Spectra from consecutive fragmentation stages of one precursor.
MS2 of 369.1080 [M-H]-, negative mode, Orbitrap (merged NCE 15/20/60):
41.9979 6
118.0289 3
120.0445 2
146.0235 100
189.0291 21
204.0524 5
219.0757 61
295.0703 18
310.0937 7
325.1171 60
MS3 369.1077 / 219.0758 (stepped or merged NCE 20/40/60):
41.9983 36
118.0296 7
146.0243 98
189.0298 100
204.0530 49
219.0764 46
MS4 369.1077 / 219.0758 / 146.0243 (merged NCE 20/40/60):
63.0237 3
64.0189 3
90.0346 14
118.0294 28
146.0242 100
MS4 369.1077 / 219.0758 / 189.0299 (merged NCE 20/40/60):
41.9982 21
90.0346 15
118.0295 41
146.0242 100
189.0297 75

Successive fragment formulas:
C19H17N2O6-, minus C8H6O3 gives C11H11N2O3-, minus C3H7NO gives C8H4NO2-
C19H17N2O6-, minus C8H6O3 gives C11H11N2O3-, minus C2H6 gives C9H5N2O3-
- Best-fit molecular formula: C19H18N2O6
- Structure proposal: COc1ccc(OC)c2[nH]c(C(=O)NC(C(=O)O)c3ccc(O)cc3)cc12
